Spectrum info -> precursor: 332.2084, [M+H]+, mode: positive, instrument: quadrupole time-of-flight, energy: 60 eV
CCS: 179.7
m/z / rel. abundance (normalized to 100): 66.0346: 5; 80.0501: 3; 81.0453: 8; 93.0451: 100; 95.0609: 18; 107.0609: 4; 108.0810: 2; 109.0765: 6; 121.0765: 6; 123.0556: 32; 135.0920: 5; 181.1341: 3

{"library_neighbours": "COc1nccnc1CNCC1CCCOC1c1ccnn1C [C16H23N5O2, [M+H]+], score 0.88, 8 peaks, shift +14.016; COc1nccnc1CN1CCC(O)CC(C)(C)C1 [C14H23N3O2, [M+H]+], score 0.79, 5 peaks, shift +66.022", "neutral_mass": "331.2008", "candidate_formulas": "C17H25N5O2 (+0.9 ppm), C14H29ClF3N3 (+2.8 ppm), C15H24F3N5 (+8.3 ppm); 16 CHNOPSFCl formulas within 10 ppm", "formula": "C17H25N5O2", "precursor_ion": "C17H26N5O2+", "fragments": "123.0556 C6H7N2O+, 95.0609 C5H7N2+, 93.0451 C5H5N2+", "smiles": "CCn1nccc1C1OCCCC1CNCc1nccnc1OC"}
